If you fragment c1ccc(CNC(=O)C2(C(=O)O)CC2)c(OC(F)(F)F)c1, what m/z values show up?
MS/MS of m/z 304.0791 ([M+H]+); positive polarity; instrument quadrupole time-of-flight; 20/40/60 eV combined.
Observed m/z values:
83.029 | 21
89.039 | 2 C7H5+
95.013 | 3 C5H3O2+
97.029 | 3 C5H5O2+
109.045 | 100
113.024 | 4 C5H5O3+
175.037 | 98 C8H6F3O+
189.017 | 4
257.043 | 8 C12H8F3O3+
286.070 | 12 C13H11F3NO3+
304.080 | 5 C13H13F3NO4+
